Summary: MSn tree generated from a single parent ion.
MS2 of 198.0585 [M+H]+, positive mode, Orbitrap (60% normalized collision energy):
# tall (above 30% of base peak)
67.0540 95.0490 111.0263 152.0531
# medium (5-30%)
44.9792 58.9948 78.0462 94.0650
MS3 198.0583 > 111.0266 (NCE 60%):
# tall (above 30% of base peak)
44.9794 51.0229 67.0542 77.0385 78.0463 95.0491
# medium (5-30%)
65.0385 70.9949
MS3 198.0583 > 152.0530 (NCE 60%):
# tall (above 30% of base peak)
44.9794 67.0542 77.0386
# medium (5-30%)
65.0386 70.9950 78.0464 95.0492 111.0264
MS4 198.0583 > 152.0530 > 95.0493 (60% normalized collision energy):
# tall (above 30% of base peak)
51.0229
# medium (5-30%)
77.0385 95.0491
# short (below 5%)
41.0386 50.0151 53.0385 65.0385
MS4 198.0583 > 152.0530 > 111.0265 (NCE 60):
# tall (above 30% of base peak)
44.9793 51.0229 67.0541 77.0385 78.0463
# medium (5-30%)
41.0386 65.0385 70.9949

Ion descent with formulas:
C9H12NO2S+ -(C3H5NO2)-> C6H7S+
C9H12NO2S+ -(CH2O2)-> C8H10NS+ -(C2H3N)-> C6H7S+
Elemental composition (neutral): C9H11NO2S. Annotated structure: C(=O)(O)C1CCCc2sc(C)nc21.
